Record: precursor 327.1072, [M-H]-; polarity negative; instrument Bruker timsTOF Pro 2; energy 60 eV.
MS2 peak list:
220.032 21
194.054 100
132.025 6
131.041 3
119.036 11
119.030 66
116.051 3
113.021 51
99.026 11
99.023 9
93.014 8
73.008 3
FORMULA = C17H14F2N4O
GROUPS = amide, benzene ring, pyridine, pyrazole, aryl fluoride
SMILES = O=C(CCc1cccnc1)Nc1cc(-c2cccc(F)c2F)n[nH]1
NAME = N-[3-(2,3-difluorophenyl)-1H-pyrazol-5-yl]-3-(pyridin-3-yl)propanamide
